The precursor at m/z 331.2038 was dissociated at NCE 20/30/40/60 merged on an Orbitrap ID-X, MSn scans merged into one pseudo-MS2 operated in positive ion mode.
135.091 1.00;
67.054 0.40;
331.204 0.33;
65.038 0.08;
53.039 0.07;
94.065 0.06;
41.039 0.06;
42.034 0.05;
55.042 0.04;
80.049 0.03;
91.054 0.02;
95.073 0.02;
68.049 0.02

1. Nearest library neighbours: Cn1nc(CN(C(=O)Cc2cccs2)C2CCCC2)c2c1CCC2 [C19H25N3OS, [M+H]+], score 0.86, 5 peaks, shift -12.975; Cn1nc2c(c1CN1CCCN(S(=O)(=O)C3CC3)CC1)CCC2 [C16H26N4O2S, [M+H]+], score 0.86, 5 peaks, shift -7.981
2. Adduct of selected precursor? [M+H]+
3. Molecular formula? C17H23FN6
4. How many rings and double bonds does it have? 9
5. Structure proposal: Cc1ncnc(N2CCN(Cc3c4c(nn3C)CCC4)CC2)c1F
